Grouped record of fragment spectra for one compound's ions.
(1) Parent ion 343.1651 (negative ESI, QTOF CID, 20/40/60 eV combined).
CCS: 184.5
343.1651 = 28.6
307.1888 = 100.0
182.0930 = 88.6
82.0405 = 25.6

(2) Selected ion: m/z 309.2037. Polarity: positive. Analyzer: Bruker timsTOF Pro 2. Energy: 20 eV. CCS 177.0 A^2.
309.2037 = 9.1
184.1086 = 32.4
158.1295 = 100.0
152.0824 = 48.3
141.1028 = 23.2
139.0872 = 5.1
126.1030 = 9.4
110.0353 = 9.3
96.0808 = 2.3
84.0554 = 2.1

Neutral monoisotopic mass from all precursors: 308.1957 from 343.1651 as [M+Cl]-; 308.1964 from 309.2037 as [M+H]+.
Molecular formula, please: C14H24N6O2. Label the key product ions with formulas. from the [M+Cl]- precursor, 307.1888 C14H23N6O2-, 182.0930 C8H12N3O2-, 82.0405 C3H4N3-. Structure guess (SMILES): CC(C)n1nccc1NC(=O)NC1CCN(CC(N)=O)CC1.
